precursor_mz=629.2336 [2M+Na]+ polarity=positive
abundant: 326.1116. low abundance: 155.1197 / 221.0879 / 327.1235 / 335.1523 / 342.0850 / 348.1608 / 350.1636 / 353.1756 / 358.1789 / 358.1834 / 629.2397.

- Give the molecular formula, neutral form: C15H17N3O4
- Label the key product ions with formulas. 326.1116 C15H17N3NaO4+
- What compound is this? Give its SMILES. c1(C2CC(O)CN2C(=O)c2noc(C)n2)cccc(OC)c1
- Instrument: Bruker timsTOF Pro 2
- Energy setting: 20 eV
- Collision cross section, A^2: 236.0
